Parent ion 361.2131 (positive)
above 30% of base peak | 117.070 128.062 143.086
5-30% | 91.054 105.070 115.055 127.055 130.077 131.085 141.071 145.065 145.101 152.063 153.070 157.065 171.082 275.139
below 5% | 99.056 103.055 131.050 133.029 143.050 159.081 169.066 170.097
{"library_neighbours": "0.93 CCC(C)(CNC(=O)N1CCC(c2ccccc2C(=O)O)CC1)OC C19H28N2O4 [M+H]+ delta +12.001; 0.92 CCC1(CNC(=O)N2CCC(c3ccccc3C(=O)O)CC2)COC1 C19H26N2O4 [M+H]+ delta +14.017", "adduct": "[M+H]+", "formula": "C20H28N2O4", "fragments": "143.086 C11H11+; 128.062 C10H8+; 117.070 C9H9+", "name": "2-(1-{[2-(cyclopentyloxy)ethyl]carbamoyl}piperidin-4-yl)benzoic acid", "smiles": "O=C(O)c1ccccc1C1CCN(C(=O)NCCOC2CCCC2)CC1", "instrument": "Bruker timsTOF Pro 2", "collision_energy": "60 eV", "ccs": "193.4"}
